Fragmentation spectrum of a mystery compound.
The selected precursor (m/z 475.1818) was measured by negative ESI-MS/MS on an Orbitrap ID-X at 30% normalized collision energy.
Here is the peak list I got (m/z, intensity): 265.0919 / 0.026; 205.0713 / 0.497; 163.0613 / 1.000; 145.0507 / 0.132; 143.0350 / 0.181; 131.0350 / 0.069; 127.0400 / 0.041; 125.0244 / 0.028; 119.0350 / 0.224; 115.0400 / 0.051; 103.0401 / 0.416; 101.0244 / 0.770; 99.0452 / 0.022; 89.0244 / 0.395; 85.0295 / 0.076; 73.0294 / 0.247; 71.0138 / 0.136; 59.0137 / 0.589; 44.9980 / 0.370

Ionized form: [M+HCOO]-. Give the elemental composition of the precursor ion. C21H31O12-. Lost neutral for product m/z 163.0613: C15H20O7. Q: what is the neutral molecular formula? C20H30O10. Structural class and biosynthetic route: Shikimates and Phenylpropanoids; Phenylethanoids (C6-C2). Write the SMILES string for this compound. CC1OC(OCC2OC(OCCc3ccccc3)C(O)C(O)C2O)C(O)C(O)C1O. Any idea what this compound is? 2-Phenylethyl D-rutinoside.
